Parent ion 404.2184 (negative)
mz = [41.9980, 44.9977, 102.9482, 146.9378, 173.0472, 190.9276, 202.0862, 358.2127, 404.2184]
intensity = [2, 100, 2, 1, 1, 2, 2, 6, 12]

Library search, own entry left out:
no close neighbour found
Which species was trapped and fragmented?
[M+HCOO]-
Neutral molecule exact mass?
359.2209
Molecular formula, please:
C20H29N3O3
What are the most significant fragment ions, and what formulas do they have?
358.2127 C20H28N3O3-
Predicted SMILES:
CCOc1ccc(N2CC(NC(=O)NC3CCCCC3C)CC2=O)cc1
Which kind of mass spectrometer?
Orbitrap ID-X
CE:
merged NCE 15/20/60
